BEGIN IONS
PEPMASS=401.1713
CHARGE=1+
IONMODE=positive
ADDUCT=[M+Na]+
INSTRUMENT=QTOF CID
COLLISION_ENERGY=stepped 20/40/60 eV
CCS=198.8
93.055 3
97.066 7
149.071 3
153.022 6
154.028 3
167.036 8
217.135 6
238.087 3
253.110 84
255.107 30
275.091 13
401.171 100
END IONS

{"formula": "C19H27ClN4O2", "smiles": "C1CN(c2ccc(Cl)cc2NCc2noc(C(C)(C)C)n2)CCC1CO"}
